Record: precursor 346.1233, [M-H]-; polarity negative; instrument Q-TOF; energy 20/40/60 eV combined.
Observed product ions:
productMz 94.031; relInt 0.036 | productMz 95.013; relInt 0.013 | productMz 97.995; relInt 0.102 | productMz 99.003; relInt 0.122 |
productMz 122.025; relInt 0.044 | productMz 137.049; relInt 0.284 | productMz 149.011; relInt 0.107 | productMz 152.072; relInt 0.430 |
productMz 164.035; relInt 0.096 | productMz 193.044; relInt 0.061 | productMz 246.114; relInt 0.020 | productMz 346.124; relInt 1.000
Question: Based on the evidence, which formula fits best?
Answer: C17H21N3O3S
Question: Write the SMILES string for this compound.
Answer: COc1cc(NC(=O)C2CCN(c3nccs3)CC2)cc(OC)c1
